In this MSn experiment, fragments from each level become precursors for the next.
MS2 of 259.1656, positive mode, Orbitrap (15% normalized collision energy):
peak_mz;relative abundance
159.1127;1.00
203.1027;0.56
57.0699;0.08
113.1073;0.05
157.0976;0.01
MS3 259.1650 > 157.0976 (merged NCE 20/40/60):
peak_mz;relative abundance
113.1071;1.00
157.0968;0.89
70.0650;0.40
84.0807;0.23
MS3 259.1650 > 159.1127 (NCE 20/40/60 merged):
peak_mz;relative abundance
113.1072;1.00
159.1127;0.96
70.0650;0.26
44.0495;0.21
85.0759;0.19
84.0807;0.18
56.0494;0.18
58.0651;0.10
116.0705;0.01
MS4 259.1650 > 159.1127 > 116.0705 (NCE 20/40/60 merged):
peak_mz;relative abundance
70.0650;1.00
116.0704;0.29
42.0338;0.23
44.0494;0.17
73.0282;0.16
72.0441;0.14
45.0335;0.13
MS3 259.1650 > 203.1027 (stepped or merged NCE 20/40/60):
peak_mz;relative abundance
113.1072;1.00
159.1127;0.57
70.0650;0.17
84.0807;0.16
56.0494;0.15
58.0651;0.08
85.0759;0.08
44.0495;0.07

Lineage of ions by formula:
C12H23N2O4+ -(C5H10O2)-> C7H13N2O2+
C12H23N2O4+ -(C5H8O2)-> C7H15N2O2+ -(C2H5N)-> C5H10NO2+
C12H23N2O4+ -(C4H8)-> C8H15N2O4+
{"adduct": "[M+H]+", "formula": "C12H22N2O4", "smiles": "CC(C(=O)O)N1CCN(C(=O)OC(C)(C)C)CC1"}
